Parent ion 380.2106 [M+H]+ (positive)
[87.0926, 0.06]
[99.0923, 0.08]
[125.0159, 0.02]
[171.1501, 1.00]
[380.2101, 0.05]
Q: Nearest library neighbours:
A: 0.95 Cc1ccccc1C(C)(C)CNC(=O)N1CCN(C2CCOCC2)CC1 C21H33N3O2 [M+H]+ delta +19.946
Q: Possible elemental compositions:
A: C20H30ClN3O2 (+1.8 ppm), C13H26F5N5O2 (+7.0 ppm), C16H26ClN9 (+8.8 ppm), C10H25F4N9O2 (-9.0 ppm); 42 CHNOPSFCl formulas within 10 ppm
Q: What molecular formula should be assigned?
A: C20H30ClN3O2
Q: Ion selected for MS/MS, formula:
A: C20H31ClN3O2+
Q: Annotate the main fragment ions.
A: 171.1501 C9H19N2O+; 99.0923 C5H11N2+; 87.0926 C4H11N2+
Q: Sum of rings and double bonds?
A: 7
Q: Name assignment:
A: N-[2-(4-chlorophenyl)-2-methylpropyl]-4-(oxan-4-yl)piperazine-1-carboxamide
Q: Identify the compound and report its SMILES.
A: CC(C)(CNC(=O)N1CCN(C2CCOCC2)CC1)c1ccc(Cl)cc1
Q: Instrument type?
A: Bruker timsTOF Pro 2
Q: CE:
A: 20/40/60 eV combined
Q: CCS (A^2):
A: 183.3
